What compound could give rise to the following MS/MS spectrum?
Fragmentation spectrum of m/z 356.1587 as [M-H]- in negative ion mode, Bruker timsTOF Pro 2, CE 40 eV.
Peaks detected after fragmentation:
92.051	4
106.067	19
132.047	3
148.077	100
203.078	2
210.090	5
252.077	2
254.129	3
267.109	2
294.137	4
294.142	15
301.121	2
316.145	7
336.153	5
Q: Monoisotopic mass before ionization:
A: 357.1664
Q: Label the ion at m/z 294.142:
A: C15H18F2N3O-
Q: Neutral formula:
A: C17H22F3N3O2
Q: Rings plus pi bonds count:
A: 7
Q: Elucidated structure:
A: CC(=O)Nc1ccc(C)c(C(=O)NCC2CCN(CC(F)(F)F)C2)c1
